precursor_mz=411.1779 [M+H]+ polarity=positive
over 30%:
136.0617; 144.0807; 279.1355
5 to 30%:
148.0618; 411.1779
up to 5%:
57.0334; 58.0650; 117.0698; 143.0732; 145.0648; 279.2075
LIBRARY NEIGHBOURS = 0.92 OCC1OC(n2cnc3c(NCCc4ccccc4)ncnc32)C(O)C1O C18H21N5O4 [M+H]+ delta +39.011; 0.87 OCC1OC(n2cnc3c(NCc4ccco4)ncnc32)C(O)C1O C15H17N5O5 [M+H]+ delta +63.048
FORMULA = C20H22N6O4
FRAGMENTS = 279.1355 C15H15N6+; 148.0618 C6H6N5+; 144.0807 C10H10N+; 136.0617 C5H6N5+
GROUPS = alcohol; benzene ring; indole; imidazole; pyrimidine
SMILES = OCC1OC(n2cnc3c(NCCc4c[nH]c5ccccc45)ncnc32)C(O)C1O
NAME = A2AR-agonist-1
INSTRUMENT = Orbitrap ID-X
COLLISION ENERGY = NCE 20/30/60 merged
